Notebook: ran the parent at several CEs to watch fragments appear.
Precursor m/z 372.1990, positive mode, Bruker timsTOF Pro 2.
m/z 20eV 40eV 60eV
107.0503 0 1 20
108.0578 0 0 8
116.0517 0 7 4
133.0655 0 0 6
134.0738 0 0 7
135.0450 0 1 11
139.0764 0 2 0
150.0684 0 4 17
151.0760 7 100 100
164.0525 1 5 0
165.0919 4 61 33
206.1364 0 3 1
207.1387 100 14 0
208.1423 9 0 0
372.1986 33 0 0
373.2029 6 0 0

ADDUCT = [M+H]+
FORMULA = C19H27F2NO4
SMILES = CCC(CC)(C(=O)N1CCC(OC(F)F)C1)c1ccc(OC)c(OC)c1
NAME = 1-[(3S)-3-(difluoromethoxy)pyrrolidin-1-yl]-2-(3,4-dimethoxyphenyl)-2-ethylbutan-1-one
